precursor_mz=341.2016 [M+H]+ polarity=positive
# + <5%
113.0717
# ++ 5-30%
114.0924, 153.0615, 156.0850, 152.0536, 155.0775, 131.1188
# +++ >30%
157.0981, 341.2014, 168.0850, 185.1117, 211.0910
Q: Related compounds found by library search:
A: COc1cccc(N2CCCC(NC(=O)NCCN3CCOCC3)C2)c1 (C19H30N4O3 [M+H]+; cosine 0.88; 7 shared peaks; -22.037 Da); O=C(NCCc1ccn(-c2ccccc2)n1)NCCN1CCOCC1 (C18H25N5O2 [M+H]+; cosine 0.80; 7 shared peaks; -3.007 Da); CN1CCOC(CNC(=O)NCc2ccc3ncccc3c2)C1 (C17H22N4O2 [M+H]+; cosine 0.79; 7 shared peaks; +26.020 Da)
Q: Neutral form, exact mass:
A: 340.1933
Q: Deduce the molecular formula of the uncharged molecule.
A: C16H28N4O2S
Q: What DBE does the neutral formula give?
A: 5
Q: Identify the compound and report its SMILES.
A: c1(C(C)(C)C)csc(CCNC(=O)NCCN2CCOCC2)n1
Q: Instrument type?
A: Bruker timsTOF Pro 2
Q: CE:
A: stepped 20/40/60 eV
Q: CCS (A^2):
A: 187.4
